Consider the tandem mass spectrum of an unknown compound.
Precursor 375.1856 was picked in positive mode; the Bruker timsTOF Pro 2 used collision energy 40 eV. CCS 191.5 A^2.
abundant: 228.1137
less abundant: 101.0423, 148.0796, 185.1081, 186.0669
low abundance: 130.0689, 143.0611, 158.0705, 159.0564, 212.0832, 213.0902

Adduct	[M+H]+
Formula	C19H26N4O2S
Rdbe	9
Groups	urea; benzene ring; pyrazole
Smiles	CC1CN(C(=O)Nc2cnn(-c3ccccc3)c2C(C)C)CCS(=O)C1
